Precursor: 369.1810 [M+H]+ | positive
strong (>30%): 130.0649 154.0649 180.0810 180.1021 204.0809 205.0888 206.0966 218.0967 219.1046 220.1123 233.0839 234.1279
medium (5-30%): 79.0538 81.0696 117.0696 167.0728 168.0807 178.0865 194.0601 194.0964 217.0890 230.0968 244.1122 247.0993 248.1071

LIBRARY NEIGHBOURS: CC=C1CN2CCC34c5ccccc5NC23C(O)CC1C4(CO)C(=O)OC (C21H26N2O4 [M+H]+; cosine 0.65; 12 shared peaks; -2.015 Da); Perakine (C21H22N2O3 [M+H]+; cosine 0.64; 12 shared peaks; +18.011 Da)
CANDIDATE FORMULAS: C12H26FN6O4P (0.0 ppm), C21H24N2O4 (+0.3 ppm), C14H30ClN4O3P (-1.9 ppm), C11H25FN8O3S (-4.7 ppm); 33 CHNOPSFCl formulas within 5 ppm
FORMULA: C21H24N2O4
SMILES: CC=C1C[N+](C)([O-])C2Cc3c([nH]c4ccccc34)C(=O)CC1C2C(=O)OC
INSTRUMENT: Orbitrap ID-X
COLLISION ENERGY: NCE 60
